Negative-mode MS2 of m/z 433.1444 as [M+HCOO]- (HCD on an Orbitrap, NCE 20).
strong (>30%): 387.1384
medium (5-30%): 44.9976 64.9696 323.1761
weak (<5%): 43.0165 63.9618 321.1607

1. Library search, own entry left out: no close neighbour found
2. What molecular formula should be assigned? C20H24N2O4S
3. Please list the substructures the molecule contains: amide; methoxy; aniline nitrogen; sulfonamide; benzene ring
4. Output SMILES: COc1ccc(CCC(=O)Nc2ccc(N3CCCCS3(=O)=O)cc2)cc1
